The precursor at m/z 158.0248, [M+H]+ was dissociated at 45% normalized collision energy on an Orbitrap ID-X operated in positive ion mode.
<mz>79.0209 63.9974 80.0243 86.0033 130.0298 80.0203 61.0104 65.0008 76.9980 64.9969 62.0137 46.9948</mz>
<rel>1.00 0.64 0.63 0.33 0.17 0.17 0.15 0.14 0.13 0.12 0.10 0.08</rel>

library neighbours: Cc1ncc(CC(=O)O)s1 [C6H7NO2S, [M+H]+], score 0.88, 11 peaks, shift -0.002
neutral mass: 157.0175
formula: C6H4FNO3
fragments: 130.0298 C5H5FNO2+
name: 5-FLUORO-2-HYDROXYNICOTINIC ACID
smiles: O=c1[nH]cc(F)cc1C(=O)O
